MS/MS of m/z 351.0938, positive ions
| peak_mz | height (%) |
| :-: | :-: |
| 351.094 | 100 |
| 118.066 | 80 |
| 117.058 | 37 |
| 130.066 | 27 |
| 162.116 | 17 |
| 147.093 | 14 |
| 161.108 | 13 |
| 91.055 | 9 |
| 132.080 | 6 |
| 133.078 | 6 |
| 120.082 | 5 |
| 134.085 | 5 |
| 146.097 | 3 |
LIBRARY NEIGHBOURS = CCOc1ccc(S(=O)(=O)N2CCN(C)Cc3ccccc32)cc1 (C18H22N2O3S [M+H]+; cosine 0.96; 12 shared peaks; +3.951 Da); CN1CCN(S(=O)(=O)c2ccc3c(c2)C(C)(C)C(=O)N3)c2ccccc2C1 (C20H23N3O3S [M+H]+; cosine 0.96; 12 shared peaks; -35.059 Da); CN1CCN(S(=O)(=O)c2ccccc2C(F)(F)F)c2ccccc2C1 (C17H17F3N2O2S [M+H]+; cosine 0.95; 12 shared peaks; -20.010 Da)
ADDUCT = [M+H]+
CANDIDATE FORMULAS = C20H12F2N2O2 (-0.5 ppm), C25H15Cl (+0.8 ppm), C17H19ClN2O2S (+2.7 ppm), C8H15F4N6O3P (-4.0 ppm); 117 CHNOPSFCl formulas within 10 ppm
FORMULA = C17H19ClN2O2S
NAME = 1-(5-chloro-2-methylbenzenesulfonyl)-4-methyl-2,3,4,5-tetrahydro-1H-1,4-benzodiazepine
SMILES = Cc1ccc(Cl)cc1S(=O)(=O)N1CCN(C)Cc2ccccc21
INSTRUMENT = Bruker timsTOF Pro 2
COLLISION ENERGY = stepped 20/40/60 eV
CCS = 173.2
